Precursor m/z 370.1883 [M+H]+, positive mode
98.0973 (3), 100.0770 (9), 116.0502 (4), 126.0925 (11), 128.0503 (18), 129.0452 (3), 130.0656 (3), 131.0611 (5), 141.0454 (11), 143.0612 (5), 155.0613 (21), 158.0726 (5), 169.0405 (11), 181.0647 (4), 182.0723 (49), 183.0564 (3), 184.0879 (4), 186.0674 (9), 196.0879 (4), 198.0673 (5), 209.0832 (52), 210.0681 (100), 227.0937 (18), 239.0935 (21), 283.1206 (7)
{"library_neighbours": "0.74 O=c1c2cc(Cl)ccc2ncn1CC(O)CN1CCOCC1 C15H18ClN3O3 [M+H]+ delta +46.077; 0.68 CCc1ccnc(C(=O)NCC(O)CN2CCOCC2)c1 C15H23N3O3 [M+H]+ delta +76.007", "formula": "C19H23N5O3", "fragments": "239.0935 C13H11N4O+, 210.0681 C12H8N3O+, 209.0832 C12H9N4+", "smiles": "Cc1nc2c(cnn2-c2ccccc2)c(=O)n1CC(O)CN1CCOCC1", "instrument": "Bruker timsTOF Pro 2", "collision_energy": "60 eV", "ccs": "190.7"}
